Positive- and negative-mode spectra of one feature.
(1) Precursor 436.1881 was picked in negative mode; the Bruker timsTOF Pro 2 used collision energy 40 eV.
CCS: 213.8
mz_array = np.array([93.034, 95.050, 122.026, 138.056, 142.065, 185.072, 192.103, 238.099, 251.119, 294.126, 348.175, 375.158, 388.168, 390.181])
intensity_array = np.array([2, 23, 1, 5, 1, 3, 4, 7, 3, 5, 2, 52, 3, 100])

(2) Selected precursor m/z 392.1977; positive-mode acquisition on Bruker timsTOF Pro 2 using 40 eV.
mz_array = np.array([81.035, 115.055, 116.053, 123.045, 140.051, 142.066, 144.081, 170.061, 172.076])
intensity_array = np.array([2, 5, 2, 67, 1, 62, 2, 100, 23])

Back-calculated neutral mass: 391.1899 from 436.1881 as [M+HCOO]-, 391.1904 from 392.1977 as [M+H]+.
Q: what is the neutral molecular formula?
C23H25N3O3
Note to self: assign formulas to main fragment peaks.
from the [M+HCOO]- precursor, 390.181 C23H24N3O3-; 294.126 C17H16N3O2-; 238.099 C14H12N3O-; 138.056 C7H8NO2-; 95.050 C6H7O-
Translate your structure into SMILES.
Cc1cc(C(=O)NC2CCN(C(=O)c3cc4ccccc4nc3C)CC2)c(C)o1
